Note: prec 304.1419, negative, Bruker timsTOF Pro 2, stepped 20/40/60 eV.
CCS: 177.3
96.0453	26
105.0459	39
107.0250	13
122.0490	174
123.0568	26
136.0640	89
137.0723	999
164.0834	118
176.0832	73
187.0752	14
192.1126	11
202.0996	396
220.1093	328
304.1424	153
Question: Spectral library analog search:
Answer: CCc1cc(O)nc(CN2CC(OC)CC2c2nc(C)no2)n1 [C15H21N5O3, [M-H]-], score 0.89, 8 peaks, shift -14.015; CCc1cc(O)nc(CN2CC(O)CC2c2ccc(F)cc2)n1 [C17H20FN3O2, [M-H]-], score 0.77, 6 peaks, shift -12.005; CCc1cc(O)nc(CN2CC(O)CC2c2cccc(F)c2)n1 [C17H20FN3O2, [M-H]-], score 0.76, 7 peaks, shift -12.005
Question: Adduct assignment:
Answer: [M-H]-
Question: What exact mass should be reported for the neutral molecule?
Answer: 305.1488
Question: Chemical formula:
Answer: C14H19N5O3
Question: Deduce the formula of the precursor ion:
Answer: C14H18N5O3-
Question: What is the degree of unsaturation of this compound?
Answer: 8
Question: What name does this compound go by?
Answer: 6-ethyl-2-{[(2R,4S)-4-hydroxy-2-(3-methyl-1,2,4-oxadiazol-5-yl)pyrrolidin-1-yl]methyl}pyrimidin-4-ol
Question: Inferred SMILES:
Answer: CCc1cc(O)nc(CN2CC(O)CC2c2nc(C)no2)n1
